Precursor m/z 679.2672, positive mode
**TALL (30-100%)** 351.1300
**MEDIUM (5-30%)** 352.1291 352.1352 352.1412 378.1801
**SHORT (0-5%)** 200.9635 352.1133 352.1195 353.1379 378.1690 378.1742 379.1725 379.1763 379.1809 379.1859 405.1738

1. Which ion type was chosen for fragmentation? [2M+Na]+
2. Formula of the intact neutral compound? C16H19F3N2O2
3. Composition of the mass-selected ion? C32H38F6N4NaO4+
4. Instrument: Bruker timsTOF Pro 2
5. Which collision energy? stepped 20/40/60 eV
6. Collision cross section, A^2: 246.0
